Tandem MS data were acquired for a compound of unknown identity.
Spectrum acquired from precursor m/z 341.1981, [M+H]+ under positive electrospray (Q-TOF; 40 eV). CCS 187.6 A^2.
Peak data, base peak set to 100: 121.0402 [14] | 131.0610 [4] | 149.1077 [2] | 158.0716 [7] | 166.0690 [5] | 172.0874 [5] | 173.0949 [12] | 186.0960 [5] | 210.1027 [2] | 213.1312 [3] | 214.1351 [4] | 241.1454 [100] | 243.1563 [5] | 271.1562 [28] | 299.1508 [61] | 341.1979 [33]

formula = C19H24N4O2
smiles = n1(-c2ccncc2)ncc2c1CC(C)(C)CN(C(=O)COCC=C)C2
